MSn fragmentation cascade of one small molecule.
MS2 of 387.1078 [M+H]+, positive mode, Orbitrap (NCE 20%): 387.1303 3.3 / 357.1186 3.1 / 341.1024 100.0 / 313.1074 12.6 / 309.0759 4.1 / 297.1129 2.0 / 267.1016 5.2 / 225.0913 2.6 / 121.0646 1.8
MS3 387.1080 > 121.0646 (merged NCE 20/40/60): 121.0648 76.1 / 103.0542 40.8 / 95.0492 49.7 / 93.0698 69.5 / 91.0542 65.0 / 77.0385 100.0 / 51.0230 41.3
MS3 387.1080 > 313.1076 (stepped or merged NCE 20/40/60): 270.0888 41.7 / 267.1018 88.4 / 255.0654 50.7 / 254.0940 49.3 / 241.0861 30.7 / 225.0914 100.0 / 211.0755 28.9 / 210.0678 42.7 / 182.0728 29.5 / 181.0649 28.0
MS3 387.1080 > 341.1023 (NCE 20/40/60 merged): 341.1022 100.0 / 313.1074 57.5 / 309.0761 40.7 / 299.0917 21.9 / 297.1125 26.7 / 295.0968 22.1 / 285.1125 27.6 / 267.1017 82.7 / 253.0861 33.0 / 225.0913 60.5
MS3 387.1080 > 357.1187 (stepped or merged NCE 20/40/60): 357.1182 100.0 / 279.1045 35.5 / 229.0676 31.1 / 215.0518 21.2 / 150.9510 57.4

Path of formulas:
C20H19O8+ -(C2H2O3)-> C18H17O5+
C20H19O8+ -(CH2O2)-> C19H17O6+
Formula: C20H18O8
Smiles: COc1cc(-c2ccc(O)cc2)c(OC)c(O)c1C1=CC(=O)OC1CC(=O)O
Name: Terphenolide
